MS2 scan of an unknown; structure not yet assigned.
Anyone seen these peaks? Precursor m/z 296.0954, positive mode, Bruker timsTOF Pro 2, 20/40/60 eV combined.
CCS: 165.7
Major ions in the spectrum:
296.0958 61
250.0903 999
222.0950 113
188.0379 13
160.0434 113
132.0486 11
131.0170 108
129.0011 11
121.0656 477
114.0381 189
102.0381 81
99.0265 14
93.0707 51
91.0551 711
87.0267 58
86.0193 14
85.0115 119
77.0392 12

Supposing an [M+H]+ ion, M works out to 296.0954 - 1.0073 = 295.0881 Da.
Even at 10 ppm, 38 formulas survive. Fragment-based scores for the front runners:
C14H17NO4S +1.0 ppm, 100%
C11H18FNO5S -2.9 ppm, 100%
C9H18ClN5O2S +3.9 ppm, 100%
Tied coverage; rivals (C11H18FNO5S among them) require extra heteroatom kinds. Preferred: C14H17NO4S, +1.0 ppm, RDBE 7.
The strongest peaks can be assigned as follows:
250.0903 C13H16NO2S+, loss of formic acid (or H2O + CO) (CH2O2)
222.0950 C12H16NOS+, loss of C2H2O3
160.0434 C6H10NO2S+, loss of C8H8O2
121.0656 C8H9O+, loss of C6H9NO3S
114.0381 C5H8NS+, loss of C9H10O4
91.0551 C7H7+, loss of C7H11NO4S
85.0115 C4H5S+, loss of C10H13NO4
Rough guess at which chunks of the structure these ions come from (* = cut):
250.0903 *C1(NC(=O)COc2ccccc2C)CCSC1
160.0434 *OCC(=O)NC1(*)CCSC1
121.0656 *COc1ccccc1C
91.0551 *c1ccccc1C
Structure: Cc1ccccc1OCC(=O)NC1(C(=O)O)CCSC1 (C14H17NO4S).
